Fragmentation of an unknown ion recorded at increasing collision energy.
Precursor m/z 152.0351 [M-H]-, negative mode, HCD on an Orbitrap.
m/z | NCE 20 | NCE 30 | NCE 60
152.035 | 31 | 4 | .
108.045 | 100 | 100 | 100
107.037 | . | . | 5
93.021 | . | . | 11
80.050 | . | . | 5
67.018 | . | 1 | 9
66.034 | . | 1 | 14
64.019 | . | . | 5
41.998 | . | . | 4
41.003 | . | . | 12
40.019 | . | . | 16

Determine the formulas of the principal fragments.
108.045 C6H6NO-, 93.021 C5H3NO-, 66.034 C4H4N-
Proposed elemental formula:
C7H7NO3
Candidate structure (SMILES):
c1(C(=O)O)c(C)cc[nH]c1=O
